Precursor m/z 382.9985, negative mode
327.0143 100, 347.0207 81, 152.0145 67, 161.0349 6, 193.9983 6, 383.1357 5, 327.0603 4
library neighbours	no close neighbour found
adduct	[M+Cl]-
neutral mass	348.0289
candidate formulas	C10H15Cl2FN2O6 (-0.1 ppm), C14H9ClF4N2O2 (+0.7 ppm), C11H11Cl2FN6O2 (-3.9 ppm), C12H8N6O5S (+4.1 ppm), C8H14ClFN4O6S (-4.5 ppm); 72 CHNOPSFCl formulas within 5 ppm
formula	C14H9ClF4N2O2
groups	phenol, urea, benzene ring, trifluoromethyl, aryl fluoride, aryl chloride
smiles	O=C(Nc1ccc(Cl)c(C(F)(F)F)c1)Nc1ccc(O)cc1F
name	1-(4-chloro-3-(trifluoromethyl)phenyl)-3-(2-fluoro-4-hydroxyphenyl)urea
instrument	Orbitrap ID-X
collision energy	20% (normalized)
